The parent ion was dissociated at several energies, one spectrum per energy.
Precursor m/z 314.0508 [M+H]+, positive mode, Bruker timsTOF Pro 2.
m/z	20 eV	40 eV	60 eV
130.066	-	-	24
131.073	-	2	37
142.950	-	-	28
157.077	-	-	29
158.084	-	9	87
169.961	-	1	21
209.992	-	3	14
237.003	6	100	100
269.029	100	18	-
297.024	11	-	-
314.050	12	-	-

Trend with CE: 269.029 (C11H14BrN2O+) dominant early, 237.003 (C10H10BrN2+) dominant late.
Q: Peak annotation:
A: 297.024 C12H14BrN2O2+, 269.029 C11H14BrN2O+, 237.003 C10H10BrN2+, 209.992 C9H9BrN+, 169.961 C6H5BrN+, 158.084 C10H10N2+, 157.077 C10H9N2+
Q: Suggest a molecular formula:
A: C12H16BrN3O2
Q: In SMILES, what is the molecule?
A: COC1CC(C(N)=O)N(c2ccc(Br)c(C)n2)C1
